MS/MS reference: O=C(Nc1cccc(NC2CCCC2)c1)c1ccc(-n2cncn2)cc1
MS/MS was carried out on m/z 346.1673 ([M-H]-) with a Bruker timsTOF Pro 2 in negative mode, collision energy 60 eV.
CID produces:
68.0267 804, 90.0343 22, 117.0471 23, 133.0408 512, 143.0493 445, 144.0573 999, 199.0873 43, 276.0897 25
